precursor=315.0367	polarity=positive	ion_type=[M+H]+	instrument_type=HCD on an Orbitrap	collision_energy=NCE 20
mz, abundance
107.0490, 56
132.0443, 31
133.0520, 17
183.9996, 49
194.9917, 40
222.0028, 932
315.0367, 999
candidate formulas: C11H6ClF3N6 (-0.1 ppm), C7H11ClF4N2O5 (+0.5 ppm), C14H10N4OS2 (-0.6 ppm), C13H6N4O6 (+2.2 ppm); 46 CHNOPSFCl formulas within 5 ppm
formula: C14H10N4OS2
precursor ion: C14H11N4OS2+
fragments: 222.0028 C8H6N4S2+, 107.0490 C7H7O+
smiles: c1ccc(OCc2nn3c(-c4cccs4)nnc3s2)cc1
